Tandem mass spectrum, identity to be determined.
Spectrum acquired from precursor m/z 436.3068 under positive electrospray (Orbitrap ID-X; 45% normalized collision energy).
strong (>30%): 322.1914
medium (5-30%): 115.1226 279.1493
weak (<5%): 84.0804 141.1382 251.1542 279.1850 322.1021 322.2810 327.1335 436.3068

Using [M+H]+, the arithmetic 436.3068 - 1.0073 gives 435.2995 Da for M.
Mass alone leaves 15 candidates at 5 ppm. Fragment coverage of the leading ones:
C18H38F5N5O -0.3 ppm, 86%
C26H37N5O -0.7 ppm, 98%
C18H41N7O3S +0.8 ppm, 90%
C18H39ClFN9 -1.3 ppm, 94%
C20H42ClN5O3 +4.4 ppm, 9%
We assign C26H37N5O, which fits the MS/MS peaks best (-0.7 ppm; RDBE = 11).
Identify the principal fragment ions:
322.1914 C20H24N3O+, loss of C6H14N2
279.1493 C18H19N2O+, loss of C8H19N3
251.1542 C17H19N2+, loss of C9H19N3O
141.1382 C8H17N2+, loss of C18H21N3O
115.1226 C6H15N2+, loss of C20H23N3O
Fragment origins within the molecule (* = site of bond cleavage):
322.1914 *CCNC(=O)c1cccc(-c2ccc(N3CCCCCC3)nc2)c1
279.1493 *C(=O)c1cccc(-c2ccc(N3CCCCCC3)nc2)c1
251.1542 *c1cccc(-c2ccc(N3CCCCCC3)nc2)c1
141.1382 *CCN1CCN(CC)CC1
Confirmed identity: 3-[6-(AZEPAN-1-YL)PYRIDIN-3-YL]-N-[2-(4-ETHYLPIPERAZIN-1-YL)ETHYL]BENZAMIDE, C26H37N5O, CCN1CCN(CCNC(=O)c2cccc(-c3ccc(N4CCCCCC4)nc3)c2)CC1
